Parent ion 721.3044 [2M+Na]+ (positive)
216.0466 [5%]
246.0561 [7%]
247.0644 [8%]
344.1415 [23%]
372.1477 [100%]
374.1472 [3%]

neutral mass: 349.1572
formula: C16H23N5O2S
precursor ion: C32H46N10NaO4S2+
fragments: 246.0561 C11H13NNaO2S+
groups: amide; methoxy; thioether; benzene ring
smiles: COc1ccccc1CN(C)C(=O)CSc1nnnn1CC(C)C
instrument: Bruker timsTOF Pro 2
collision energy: 40 eV
ccs: 266.8
